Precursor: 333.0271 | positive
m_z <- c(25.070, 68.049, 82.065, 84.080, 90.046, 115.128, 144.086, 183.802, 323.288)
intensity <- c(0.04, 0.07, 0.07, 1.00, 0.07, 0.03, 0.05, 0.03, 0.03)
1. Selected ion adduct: [M+H]+
2. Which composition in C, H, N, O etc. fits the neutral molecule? C12H17BrN2O2S
3. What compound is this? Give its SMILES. Cc1cccc(S(=O)(=O)NC(CN)C2CC2)c1Br
4. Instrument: Bruker timsTOF Pro 2
5. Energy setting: 60 eV
6. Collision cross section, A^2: 165.9
